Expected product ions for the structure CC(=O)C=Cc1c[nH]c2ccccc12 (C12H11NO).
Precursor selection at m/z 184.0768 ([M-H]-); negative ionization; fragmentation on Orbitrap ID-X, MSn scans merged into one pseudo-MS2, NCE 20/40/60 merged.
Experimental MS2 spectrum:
116.0506,3|140.0505,30|142.0661,75|168.0452,12|184.0759,100
